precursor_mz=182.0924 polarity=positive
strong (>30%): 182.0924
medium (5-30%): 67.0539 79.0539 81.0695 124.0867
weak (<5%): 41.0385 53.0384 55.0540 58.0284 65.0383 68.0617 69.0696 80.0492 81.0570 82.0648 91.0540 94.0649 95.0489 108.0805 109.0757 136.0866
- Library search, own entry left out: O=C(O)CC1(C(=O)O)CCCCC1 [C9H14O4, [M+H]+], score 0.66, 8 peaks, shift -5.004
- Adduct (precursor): [M+H]+
- Exact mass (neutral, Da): 181.0851
- Which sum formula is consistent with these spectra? C8H11N3O2
- Major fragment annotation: 124.0867 C6H10N3+, 55.0540 C4H7+, 53.0384 C4H5+
- Report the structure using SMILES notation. O=C(O)Cn1nnc2c1CCCC2
- Instrument: Orbitrap ID-X, MSn scans merged into one pseudo-MS2
- Collision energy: NCE 20/40/45/60 merged
